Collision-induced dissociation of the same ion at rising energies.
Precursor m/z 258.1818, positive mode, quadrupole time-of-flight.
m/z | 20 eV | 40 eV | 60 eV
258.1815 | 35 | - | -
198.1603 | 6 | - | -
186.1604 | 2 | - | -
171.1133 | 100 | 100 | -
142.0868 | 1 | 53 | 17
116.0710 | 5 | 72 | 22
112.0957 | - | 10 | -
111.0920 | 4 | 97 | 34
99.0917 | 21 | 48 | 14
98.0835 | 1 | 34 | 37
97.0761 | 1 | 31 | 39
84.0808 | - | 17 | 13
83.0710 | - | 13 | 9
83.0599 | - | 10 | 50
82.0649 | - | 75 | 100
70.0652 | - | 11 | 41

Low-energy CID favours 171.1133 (C8H15N2O2+), whereas high-energy CID favours 82.0649 (C5H8N+).
{"adduct": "[M+H]+", "formula": "C12H23N3O3", "smiles": "COCC(=O)N1CCN(CC(=O)NC(C)C)CC1"}
